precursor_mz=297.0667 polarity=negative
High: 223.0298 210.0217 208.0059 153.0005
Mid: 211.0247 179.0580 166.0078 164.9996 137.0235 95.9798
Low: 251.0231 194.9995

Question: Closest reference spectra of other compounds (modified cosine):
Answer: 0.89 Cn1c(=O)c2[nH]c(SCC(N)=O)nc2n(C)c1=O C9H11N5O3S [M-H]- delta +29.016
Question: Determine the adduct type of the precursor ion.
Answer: [M-H]-
Question: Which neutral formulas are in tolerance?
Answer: C11H14N4O4S (+1.3 ppm), C11H17ClF2N2OS (+7.2 ppm), C7H16ClN6O3P (+10.0 ppm); 54 CHNOPSFCl formulas within 10 ppm
Question: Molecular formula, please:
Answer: C11H14N4O4S
Question: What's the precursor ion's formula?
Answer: C11H13N4O4S-
Question: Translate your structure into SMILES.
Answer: CCOC(=O)CSc1nc2c([nH]1)c(=O)n(C)c(=O)n2C
Question: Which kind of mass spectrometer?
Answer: Bruker timsTOF Pro 2
Question: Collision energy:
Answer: 40 eV
Question: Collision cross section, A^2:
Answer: 166.3
